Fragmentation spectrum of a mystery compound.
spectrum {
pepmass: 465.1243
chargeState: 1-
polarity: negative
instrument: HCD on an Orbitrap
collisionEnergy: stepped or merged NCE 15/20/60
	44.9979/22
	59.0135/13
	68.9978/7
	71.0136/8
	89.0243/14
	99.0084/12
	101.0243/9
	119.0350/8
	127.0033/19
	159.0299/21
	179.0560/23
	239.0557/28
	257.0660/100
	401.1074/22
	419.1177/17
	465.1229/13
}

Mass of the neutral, [M+HCOO]- basis: 465.1243 - 44.9982 = 420.1261 Da
112 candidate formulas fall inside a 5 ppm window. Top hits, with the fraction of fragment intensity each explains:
C16H19F3N4O6 +1.0 ppm, 100%
C14H16N10O6 +1.6 ppm, 100%
C17H24O12 -1.6 ppm, 100%
Result: C17H24O12 (-1.6 ppm, RDBE 6). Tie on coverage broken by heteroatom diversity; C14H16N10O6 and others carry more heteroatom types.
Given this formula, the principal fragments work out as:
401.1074 C17H21O11-, loss of CH4O3
257.0660 C11H13O7-, loss of C7H12O7
239.0557 C11H11O6-, loss of C7H14O8
179.0560 C6H11O6-, loss of C12H14O8
159.0299 C6H7O5-, loss of C12H18O9
127.0033 C5H3O4-, loss of C13H22O10
44.9979 CHO2-, loss of C17H24O12
NP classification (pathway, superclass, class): Terpenoids > Monoterpenoids
Source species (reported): Sesamum angolense, Phlomoides tuberosa, Phlomoides rotata, among others
We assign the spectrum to Sesamoside, formula C17H24O12, SMILES COC(=O)C1=COC(OC2OC(CO)C(O)C(O)C2O)C2C3(C)OC3C(O)C12O.
